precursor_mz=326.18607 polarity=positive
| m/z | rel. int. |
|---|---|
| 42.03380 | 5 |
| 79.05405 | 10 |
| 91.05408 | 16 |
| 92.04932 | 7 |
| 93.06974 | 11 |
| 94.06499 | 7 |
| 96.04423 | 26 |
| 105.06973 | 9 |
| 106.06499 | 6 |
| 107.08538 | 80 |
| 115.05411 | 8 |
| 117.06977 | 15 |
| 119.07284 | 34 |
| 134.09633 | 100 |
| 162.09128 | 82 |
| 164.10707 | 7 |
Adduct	[M+H]+
Candidate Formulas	C19H23N3O2 (-0.7 ppm), C14H24ClN7 (+1.9 ppm), C16H24FN3O3 (-4.2 ppm); 13 CHNOPSFCl formulas within 5 ppm
Formula	C19H23N3O2
Fragments	162.09128 C10H12NO+, 134.09633 C9H12N+, 119.07284 C8H9N+
Smiles	Cc1nc(C(C)C)ccc1C(=O)N1CCC(Oc2ccccn2)C1
Instrument	Orbitrap ID-X
Collision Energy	NCE 60%
